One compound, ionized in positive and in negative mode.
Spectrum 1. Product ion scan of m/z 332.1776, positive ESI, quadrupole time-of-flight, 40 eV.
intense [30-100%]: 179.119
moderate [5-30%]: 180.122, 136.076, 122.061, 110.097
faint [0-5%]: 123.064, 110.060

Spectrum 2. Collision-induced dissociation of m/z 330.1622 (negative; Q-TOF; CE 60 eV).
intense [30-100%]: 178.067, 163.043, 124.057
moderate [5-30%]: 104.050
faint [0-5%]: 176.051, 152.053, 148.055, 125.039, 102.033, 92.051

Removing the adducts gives 331.1703 from 332.1776 as [M+H]+, 331.1695 from 330.1622 as [M-H]-.
FORMULA: C18H22FN3O2
FRAGMENTS: from the [M+H]+ precursor, 136.076 C8H10NO+; 122.061 C7H8NO+; 110.097 C7H12N+
SMILES: Cc1ccc(NC(=O)C(C)N2CCC(c3ncco3)CC2)cc1F
